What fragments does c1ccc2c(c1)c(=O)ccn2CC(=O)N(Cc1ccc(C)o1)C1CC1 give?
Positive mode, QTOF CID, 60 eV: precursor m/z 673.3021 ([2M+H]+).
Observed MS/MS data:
95.050 272 C6H7O+
146.061 108 C9H8NO+
186.056 65 C11H8NO2+
243.113 360 C14H15N2O2+
337.155 999 C20H21N2O3+
Ion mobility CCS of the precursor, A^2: 279.4
